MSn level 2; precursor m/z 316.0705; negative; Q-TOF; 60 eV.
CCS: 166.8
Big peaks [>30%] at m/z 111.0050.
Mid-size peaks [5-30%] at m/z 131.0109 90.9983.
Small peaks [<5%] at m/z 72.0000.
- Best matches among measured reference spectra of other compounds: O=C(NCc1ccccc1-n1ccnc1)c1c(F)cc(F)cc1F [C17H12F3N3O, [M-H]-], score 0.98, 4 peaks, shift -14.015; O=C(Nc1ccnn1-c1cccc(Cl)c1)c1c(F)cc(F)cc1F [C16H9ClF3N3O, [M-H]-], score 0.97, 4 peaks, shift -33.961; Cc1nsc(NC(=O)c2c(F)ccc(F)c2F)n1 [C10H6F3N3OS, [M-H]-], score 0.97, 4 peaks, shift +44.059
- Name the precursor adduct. [M-H]-
- Candidate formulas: C16H10F3N3O (+0.6 ppm), C12H22Cl2FNOS (-1.7 ppm), C13H11F4N3O2 (-3.0 ppm), C10H21ClFN3OS2 (-6.6 ppm), C8H11F4N5O4 (+9.6 ppm); 62 CHNOPSFCl formulas within 10 ppm
- What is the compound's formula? C16H10F3N3O
- What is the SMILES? O=C(Nc1ccnn1-c1ccccc1)c1c(F)cc(F)cc1F
